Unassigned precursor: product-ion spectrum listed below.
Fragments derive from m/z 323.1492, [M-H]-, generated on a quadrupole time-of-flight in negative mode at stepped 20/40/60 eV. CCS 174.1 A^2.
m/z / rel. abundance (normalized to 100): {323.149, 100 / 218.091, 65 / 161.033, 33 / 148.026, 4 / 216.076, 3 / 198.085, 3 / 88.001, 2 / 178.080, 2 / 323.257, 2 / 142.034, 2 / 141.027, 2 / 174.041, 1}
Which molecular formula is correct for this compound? C16H19F3N4. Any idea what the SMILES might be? Cc1cccnc1CN1CCCC(c2ncc(C(F)(F)F)[nH]2)C1. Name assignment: 3-methyl-2-({3-[5-(trifluoromethyl)-1H-imidazol-2-yl]piperidin-1-yl}methyl)pyridine.
